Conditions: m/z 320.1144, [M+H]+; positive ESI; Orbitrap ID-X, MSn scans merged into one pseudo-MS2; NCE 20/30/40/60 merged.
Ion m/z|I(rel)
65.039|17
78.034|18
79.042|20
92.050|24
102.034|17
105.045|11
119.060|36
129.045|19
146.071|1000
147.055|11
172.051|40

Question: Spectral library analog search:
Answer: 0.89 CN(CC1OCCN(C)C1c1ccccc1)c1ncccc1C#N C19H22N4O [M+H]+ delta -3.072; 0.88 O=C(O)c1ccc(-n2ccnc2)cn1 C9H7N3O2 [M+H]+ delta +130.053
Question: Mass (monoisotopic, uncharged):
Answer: 319.1069
Question: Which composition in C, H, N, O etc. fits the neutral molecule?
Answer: C17H13N5O2
Question: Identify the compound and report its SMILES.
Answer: Cc1nc2ccc(NC(=O)Nc3ccnc4cccnc34)cc2o1
